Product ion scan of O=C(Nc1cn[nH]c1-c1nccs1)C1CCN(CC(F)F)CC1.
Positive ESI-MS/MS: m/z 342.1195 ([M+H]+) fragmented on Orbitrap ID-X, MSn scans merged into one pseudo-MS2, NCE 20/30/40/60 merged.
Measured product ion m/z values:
**+++ (> 30 %)** 176.0881 [C8H12F2NO+]
**++ (5–30 %)** 55.0541 [C4H7+]; 65.0196 [C2H3F2+]; 92.0305 [C3H4F2N+]; 107.0728; 118.0649; 120.0618 [C5H8F2N+]; 148.0930 [C7H12F2N+]; 158.0774 [C8H10F2N+]; 342.1191 [C14H18F2N5OS+]
**+ (≤ 5 %)** 93.0572; 167.0385 [C6H7N4S+]
